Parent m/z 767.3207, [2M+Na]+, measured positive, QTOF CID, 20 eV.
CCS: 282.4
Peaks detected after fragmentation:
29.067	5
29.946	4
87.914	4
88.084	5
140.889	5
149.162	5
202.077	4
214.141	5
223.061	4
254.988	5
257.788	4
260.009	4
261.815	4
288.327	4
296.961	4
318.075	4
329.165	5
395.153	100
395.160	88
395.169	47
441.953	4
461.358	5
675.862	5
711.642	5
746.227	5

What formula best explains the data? C18H23F3N2O3. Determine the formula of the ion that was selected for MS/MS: C36H46F6N4NaO6+. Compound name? N-[2-(propan-2-yl)oxan-4-yl]-2-{[4-(trifluoromethyl)phenyl]formamido}acetamide. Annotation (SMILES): CC(C)C1CC(NC(=O)CNC(=O)c2ccc(C(F)(F)F)cc2)CCO1.
